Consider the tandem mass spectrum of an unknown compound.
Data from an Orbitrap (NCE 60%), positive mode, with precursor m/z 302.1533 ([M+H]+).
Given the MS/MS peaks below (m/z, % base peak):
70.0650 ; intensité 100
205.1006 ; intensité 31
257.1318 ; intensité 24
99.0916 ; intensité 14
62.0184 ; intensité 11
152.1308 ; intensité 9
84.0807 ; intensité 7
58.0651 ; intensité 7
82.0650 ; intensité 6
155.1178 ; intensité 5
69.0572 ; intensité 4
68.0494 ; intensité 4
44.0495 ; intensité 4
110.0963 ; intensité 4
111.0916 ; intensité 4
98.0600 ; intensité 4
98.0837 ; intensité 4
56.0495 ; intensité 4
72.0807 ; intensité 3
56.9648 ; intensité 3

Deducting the [M+H]+ adduct from the precursor gives 302.1533 - 1.0073 = 301.1460 Da.
Entry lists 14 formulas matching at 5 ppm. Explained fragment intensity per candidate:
C13H23N3O3S 0.0 ppm, 99%
C11H17F2N7O -0.8 ppm, 94%
C14H16FN7 +3.0 ppm, 81%
Second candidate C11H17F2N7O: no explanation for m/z 62.0184. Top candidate C13H23N3O3S: C2H6S+.
Most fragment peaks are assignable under C13H23N3O3S, so it is kept (0.0 ppm, RDBE 4).
Peak-by-peak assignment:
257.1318 C12H21N2O2S+, loss of formamide (or NH3 + CO) (CH3NO)
205.1006 C8H17N2O2S+, loss of C5H7NO
152.1308 C9H16N2+, loss of C4H8NO3S
99.0916 C5H11N2+, loss of C8H13NO3S
84.0807 C5H10N+, loss of C8H14N2O3S; tetrahydropyridinium (piperidine type)
70.0650 C4H8N+, loss of C9H16N2O3S
62.0184 C2H6S+, loss of C11H18N3O3
Bond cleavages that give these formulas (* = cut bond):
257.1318 *CCCC(*)N1CCCN(S(=O)(=O)C2CC2)CC1
205.1006 *N1CCCN(S(=O)(=O)C2CC2)CC1
99.0916 *N1CCCN(*)CC1
Conclusion: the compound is O=C1NCCCC1N1CCCN(S(=O)(=O)C2CC2)CC1, formula C13H23N3O3S.
